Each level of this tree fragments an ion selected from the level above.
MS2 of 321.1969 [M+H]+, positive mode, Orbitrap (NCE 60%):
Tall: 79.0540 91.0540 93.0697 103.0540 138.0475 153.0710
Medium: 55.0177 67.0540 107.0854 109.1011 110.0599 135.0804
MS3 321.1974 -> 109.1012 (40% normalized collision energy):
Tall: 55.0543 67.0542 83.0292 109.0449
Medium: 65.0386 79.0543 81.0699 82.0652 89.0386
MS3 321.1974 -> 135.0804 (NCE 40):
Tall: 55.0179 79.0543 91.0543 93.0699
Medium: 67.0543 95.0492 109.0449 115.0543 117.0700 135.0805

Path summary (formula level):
C18H26FN2O2+ -(C10H13FN2O2)-> C8H13+
C18H26FN2O2+ -(C9H15FN2O)-> C9H11O+
FORMULA	C18H25FN2O2
SMILES	COc1ccc(F)cc1CCNC(=O)C1CC12CCC(N)CC2
